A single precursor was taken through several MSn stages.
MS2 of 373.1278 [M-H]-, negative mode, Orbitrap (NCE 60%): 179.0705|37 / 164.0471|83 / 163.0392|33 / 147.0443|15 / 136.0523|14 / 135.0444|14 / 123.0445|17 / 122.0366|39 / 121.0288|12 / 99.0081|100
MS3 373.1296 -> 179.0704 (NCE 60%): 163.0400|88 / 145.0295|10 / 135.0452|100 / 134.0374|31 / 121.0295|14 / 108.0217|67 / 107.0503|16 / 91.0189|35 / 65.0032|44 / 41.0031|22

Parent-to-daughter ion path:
C20H21O7- -(C10H10O4)-> C10H11O3-
1. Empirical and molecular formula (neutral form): C20H22O7
2. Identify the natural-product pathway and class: Shikimates and Phenylpropanoids / Lignans
3. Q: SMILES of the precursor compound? COc1cc(CC2COC(=O)C2(O)Cc2ccc(O)c(OC)c2)ccc1O
